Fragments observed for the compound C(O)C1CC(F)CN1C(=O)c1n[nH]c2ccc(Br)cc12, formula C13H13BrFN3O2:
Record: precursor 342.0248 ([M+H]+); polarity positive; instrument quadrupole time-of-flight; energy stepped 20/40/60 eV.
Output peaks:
m/z	norm. int.	assignment
222.9510	100
342.0252	50	C13H14BrFN3O2+
102.0722	32	C5H9FN+
324.0148	18	C13H12BrFN3O+
167.9453	17
116.0375	17
120.0826	12	C5H11FNO+
194.9557	9	C7H4BrN2+
166.9497	6
82.0660	5	C5H8N+
144.0326	2
CCS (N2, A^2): 167.7
